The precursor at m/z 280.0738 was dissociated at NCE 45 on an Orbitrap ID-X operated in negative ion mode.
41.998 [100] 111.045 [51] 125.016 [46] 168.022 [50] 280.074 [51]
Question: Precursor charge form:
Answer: [M-H]-
Question: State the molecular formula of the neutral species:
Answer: C14H16ClNO3
Question: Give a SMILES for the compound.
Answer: Cc1ccc(C(=O)NC2CCC(C(=O)O)C2)cc1Cl
